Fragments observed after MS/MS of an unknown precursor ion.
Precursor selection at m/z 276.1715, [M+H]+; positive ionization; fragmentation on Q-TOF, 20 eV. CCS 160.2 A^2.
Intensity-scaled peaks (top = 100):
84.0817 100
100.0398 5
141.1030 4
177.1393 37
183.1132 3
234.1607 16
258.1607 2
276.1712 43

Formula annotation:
C15H21N3O2
Functional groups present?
amide; aniline nitrogen; benzene ring; piperidine
Molecular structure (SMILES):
CC(=O)NCC(=O)N1CCCC(Nc2ccccc2)C1
